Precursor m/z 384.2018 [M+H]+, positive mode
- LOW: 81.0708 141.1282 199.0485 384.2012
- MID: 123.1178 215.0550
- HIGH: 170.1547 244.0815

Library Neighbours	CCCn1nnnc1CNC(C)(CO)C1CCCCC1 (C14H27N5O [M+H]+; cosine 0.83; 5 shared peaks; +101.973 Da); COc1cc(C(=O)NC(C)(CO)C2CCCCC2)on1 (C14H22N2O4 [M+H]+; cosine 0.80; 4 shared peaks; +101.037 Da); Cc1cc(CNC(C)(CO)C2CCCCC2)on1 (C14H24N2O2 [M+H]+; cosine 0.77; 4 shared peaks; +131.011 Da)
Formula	C18H24F3N5O
Smiles	CC(CO)(NCc1nnnn1-c1ccc(C(F)(F)F)cc1)C1CCCCC1
Instrument	Bruker timsTOF Pro 2
Collision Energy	20 eV
Ccs	196.1
